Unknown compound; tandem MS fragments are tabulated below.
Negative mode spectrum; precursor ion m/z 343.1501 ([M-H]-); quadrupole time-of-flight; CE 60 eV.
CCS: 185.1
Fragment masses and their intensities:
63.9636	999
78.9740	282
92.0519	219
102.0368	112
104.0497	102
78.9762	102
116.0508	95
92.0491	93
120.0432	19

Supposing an [M-H]- ion, M works out to 343.1501 + 1.0073 = 344.1574 Da.
Within 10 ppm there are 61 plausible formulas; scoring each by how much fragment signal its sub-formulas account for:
C16H25FN2O3S +1.1 ppm, 100%
C13H26F2N2O4S -2.2 ppm, 86%
C19H24N2O2S +4.4 ppm, 94%
C16H28N2O2S2 -5.4 ppm, 94%
C9H22F2N8O2S +5.6 ppm, 90%
The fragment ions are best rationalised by C16H25FN2O3S (delta +1.1 ppm, RDBE 5).
Explaining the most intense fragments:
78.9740 HNO2S-, loss of C16H23FNO
63.9636 O2S-, loss of C16H24FN2O
Give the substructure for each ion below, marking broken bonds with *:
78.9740 *NS(*)(=O)=O
Annotation: CC1CCN(CC(O)CNS(=O)(=O)Cc2ccccc2F)CC1, C16H25FN2O3S
